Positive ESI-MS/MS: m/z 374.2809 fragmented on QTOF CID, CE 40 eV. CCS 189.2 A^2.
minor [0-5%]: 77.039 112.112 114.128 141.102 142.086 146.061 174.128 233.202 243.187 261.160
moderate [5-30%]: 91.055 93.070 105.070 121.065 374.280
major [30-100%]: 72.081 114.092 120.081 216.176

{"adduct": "[M+H]+", "neutral_mass": "373.2729", "candidate_formulas": "C22H35N3O2 (+1.9 ppm), C17H35F4N3O (+5.4 ppm), C18H31N9 (+9.1 ppm); 15 CHNOPSFCl formulas within 10 ppm", "formula": "C22H35N3O2", "rdbe": "7", "smiles": "CC(=O)NC(C(=O)NCc1ccccc1CN1CC(C)CC(C)C1)C(C)C", "name": "N-({2-[(3,5-dimethylpiperidin-1-yl)methyl]phenyl}methyl)-2-acetamido-3-methylbutanamide"}
